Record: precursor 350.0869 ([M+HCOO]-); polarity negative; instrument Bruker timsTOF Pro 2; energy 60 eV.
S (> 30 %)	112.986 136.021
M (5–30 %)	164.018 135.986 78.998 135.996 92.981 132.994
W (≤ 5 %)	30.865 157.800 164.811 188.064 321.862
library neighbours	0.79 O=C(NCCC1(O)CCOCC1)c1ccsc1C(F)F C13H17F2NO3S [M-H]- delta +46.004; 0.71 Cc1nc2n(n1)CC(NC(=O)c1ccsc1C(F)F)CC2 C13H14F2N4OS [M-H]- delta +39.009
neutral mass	305.0897
formula	C13H17F2NO3S
fragments	164.018 C8H6NOS-; 112.986 C5H2FS-; 92.981 C5HS-
smiles	O=C(NCCC1(O)CCCOC1)c1ccsc1C(F)F
name	2-(difluoromethyl)-N-[2-(3-hydroxyoxan-3-yl)ethyl]thiophene-3-carboxamide
